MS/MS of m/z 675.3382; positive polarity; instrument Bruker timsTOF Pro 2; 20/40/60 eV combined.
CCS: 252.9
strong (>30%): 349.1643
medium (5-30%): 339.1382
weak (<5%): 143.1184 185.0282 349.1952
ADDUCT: [2M+Na]+
NEUTRAL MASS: 326.1743
PRECURSOR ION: C36H44N8NaO4+
FRAGMENTS: 349.1643 C18H22N4NaO2+
FORMULA: C18H22N4O2
SMILES: CC1CC(C(=O)Nc2nc3ccccc3nc2N2CCCC2)CO1
